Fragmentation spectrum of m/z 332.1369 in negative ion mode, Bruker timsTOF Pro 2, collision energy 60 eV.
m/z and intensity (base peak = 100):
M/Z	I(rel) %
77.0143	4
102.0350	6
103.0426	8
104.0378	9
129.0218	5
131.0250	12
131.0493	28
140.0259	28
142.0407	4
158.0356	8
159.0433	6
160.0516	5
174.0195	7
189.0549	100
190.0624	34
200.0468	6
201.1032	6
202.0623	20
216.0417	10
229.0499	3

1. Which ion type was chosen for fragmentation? [M-H]-
2. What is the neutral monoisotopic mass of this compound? 333.1437
3. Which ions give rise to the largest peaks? 216.0417 C10H6N3O3-, 202.0623 C10H8N3O2-, 190.0624 C9H8N3O2-, 140.0259 C8H2N3-, 131.0250 C7H3N2O-
4. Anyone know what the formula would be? C15H19N5O4
5. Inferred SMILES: CCCC(NC(N)=O)C(=O)Nc1ccc2[nH]nc(C(=O)OC)c2c1
